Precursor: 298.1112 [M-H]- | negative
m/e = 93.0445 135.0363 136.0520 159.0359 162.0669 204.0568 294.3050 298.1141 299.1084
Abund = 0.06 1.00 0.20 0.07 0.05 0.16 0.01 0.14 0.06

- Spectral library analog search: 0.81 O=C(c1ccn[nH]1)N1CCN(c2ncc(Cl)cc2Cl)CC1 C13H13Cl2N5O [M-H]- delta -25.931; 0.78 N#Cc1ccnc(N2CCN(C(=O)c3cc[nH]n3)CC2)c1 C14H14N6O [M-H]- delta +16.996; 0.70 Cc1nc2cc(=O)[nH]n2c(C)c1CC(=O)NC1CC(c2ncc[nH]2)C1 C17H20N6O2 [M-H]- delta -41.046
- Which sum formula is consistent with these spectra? C15H14FN5O
- Equivalents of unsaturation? 11
- What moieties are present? amide, aniline nitrogen, nitrile, benzene ring, piperazine, pyrazole, aryl fluoride
- Proposed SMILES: N#Cc1c(F)cccc1N1CCN(C(=O)c2cc[nH]n2)CC1
- MS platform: Bruker timsTOF Pro 2
- Collision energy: 20 eV
- CCS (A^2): 178.5
